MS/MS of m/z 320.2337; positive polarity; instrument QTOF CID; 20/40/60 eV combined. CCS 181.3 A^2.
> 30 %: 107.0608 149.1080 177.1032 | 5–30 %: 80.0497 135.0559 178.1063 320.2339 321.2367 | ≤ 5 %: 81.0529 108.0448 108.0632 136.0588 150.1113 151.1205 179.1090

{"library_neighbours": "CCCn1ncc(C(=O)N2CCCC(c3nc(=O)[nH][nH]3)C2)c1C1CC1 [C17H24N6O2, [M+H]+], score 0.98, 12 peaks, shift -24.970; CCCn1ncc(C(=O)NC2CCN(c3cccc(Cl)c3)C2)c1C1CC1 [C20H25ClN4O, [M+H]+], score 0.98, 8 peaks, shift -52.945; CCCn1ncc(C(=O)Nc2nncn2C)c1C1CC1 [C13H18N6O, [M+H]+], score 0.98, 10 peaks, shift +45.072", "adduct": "[M+H]+", "candidate_formulas": "C18H29N3O2 (+1.4 ppm), C15H30FN3O3 (-2.2 ppm), C17H34ClNO2 (-4.3 ppm); 11 CHNOPSFCl formulas within 10 ppm", "formula": "C18H29N3O2", "fragments": "177.1032 C10H13N2O+, 149.1080 C9H13N2+, 135.0559 C7H7N2O+, 107.0608 C6H7N2+, 80.0497 C5H6N+", "smiles": "CCCn1ncc(C(=O)NCC2CCCC(C)(C)O2)c1C1CC1", "name": "5-cyclopropyl-N-[(6,6-dimethyloxan-2-yl)methyl]-1-propyl-1H-pyrazole-4-carboxamide"}
